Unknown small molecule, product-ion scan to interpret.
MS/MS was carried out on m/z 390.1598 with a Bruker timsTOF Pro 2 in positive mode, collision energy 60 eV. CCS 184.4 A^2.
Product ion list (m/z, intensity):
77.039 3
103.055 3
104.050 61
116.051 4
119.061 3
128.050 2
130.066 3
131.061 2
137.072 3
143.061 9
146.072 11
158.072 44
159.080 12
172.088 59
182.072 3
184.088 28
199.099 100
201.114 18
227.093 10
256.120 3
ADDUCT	[M+H]+
PRECURSOR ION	C18H24N5O3S+
FORMULA	C18H23N5O3S
SMILES	CS(=O)(=O)CC1(CNC(=O)N2CCn3c(nnc3-c3ccccc3)C2)CC1
